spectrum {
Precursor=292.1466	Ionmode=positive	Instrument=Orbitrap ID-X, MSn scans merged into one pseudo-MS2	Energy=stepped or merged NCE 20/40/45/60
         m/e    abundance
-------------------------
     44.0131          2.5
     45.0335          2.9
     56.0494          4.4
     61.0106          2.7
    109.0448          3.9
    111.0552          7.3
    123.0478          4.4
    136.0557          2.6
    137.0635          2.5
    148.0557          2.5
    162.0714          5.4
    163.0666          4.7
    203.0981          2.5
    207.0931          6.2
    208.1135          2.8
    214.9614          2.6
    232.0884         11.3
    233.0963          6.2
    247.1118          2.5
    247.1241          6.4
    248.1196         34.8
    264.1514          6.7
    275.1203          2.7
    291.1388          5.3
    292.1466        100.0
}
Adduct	[M+H]+
Neutral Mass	291.1383
Formula	C15H18FN3O2
Smiles	CC1CC(=O)NN=C1c1ccc(N2CCOCC2)c(F)c1
